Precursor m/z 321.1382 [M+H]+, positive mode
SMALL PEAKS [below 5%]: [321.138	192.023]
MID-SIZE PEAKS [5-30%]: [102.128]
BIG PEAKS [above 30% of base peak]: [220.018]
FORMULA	C15H20N4O2S
SMILES	c1ccc2nc(SCC(=O)N(C(C)C)C(C)C)nc(=O)n2c1
INSTRUMENT	Orbitrap ID-X
COLLISION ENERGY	NCE 20
